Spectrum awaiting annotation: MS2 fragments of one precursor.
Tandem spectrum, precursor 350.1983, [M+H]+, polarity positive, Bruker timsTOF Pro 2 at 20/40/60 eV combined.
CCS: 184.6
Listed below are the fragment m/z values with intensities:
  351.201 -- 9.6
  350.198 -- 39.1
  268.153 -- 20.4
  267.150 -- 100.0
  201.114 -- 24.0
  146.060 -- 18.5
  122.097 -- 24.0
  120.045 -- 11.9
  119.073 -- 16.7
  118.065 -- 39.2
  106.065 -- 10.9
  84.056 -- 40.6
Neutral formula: C20H23N5O
Assigned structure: CCN(C(=O)Cc1ccc(NCc2ncnn2C)cc1)c1ccccc1
